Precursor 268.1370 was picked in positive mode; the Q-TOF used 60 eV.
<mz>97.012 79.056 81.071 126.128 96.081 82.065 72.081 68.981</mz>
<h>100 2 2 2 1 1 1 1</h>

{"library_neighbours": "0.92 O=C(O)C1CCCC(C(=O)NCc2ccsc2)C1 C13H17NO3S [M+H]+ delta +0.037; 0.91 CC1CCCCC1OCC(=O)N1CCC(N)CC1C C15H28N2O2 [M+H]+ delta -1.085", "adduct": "[M+H]+", "formula": "C14H21NO2S", "fragments": "97.012 C5H5S+", "smiles": "C1N(C(=O)Cc2ccsc2)CCC(O)CC1(C)C"}
